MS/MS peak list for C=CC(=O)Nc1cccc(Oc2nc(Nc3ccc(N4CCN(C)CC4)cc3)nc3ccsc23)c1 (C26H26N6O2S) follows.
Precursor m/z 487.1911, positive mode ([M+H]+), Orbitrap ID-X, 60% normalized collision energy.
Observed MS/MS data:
55.018 42 C3H3O+
58.065 100 C3H8N+
70.065 73 C4H8N+
72.081 29 C4H10N+
110.060 32 C6H8NO+
117.057 27 C8H7N+
266.039 43 C14H8N3OS+
268.055 30 C14H10N3OS+
